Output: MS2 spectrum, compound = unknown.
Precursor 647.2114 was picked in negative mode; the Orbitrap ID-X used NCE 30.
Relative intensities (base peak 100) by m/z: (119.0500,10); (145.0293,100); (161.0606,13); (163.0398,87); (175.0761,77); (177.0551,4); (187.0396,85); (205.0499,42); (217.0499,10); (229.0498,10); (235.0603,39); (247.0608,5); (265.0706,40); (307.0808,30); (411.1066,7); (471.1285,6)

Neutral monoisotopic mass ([M-H]-): 647.2114 + 1.0073 = 648.2187 Da
5 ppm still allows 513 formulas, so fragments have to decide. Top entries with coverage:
C24H37F5N6O5S2 0.0 ppm, 100%
C29H32ClF3N8O4 -0.1 ppm, 100%
C32H36N6O5S2 -0.3 ppm, 100%
C35H36O12 -3.1 ppm, 100%
Result: C35H36O12 (-3.1 ppm, RDBE 18). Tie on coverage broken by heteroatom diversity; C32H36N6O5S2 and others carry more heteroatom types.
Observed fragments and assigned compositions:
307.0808 C15H15O7-, loss of C20H20O5
265.0706 C13H13O6-, loss of C22H22O6
235.0603 C12H11O5-, loss of C23H24O7
205.0499 C11H9O4-, loss of C24H26O8
187.0396 C11H7O3-, loss of C24H28O9
175.0761 C11H11O2-, loss of C24H24O10
163.0398 C9H7O3-, loss of C26H28O9; coumarate
161.0606 C10H9O2-, loss of C25H26O10
145.0293 C9H5O2-, loss of C26H30O10
Assign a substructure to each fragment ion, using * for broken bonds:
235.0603 *C(O)C(O)C(*)OC(=O)C=Cc1ccc(O)cc1
187.0396 *C(*)COC(=O)C=Cc1ccc(O)cc1
175.0761 *C1Cc2cc(O)cc(O)c2C(C)C1
Compound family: Phenylpropanoids and polyketides > Cinnamic acids and derivatives > Hydroxycinnamic acids and derivatives
Which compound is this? feroxin B, C35H36O12, SMILES Oc1cc(O)c2c(c1)CC(OC1OC(COC(=O)C=Cc3ccc(O)cc3)C(OC(=O)C=Cc3ccc(O)cc3)C(O)C1O)CC2C.
